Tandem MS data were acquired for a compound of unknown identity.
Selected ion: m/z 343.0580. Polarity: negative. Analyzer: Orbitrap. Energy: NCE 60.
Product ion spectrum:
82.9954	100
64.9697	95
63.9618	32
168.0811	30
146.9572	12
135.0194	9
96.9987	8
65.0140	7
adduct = [M-H]-
formula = C17H16N2O2S2
groups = sulfonamide; benzene ring; pyridine; thiophene
smiles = Cc1cccc(-c2ncccc2CNS(=O)(=O)c2cccs2)c1
name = N-{[2-(3-METHYLPHENYL)PYRIDIN-3-YL]METHYL}THIOPHENE-2-SULFONAMIDE
